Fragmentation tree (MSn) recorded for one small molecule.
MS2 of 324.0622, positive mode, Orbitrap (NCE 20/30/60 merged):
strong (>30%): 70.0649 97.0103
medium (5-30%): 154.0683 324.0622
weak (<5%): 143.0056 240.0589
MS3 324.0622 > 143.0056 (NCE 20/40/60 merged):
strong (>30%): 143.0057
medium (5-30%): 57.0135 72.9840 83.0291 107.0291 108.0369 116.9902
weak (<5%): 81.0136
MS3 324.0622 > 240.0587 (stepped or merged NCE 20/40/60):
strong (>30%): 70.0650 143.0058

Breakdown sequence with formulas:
C16H16ClFNOS+ -(C9H11NOS)-> C7H5ClF+
C16H16ClFNOS+ -(C4H4S)-> C12H12ClFNO+
Question: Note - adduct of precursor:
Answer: [M+H]+
Question: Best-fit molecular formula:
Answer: C16H15ClFNOS
Question: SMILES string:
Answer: O=C(Cc1c(F)cccc1Cl)N(Cc1ccsc1)C1CC1
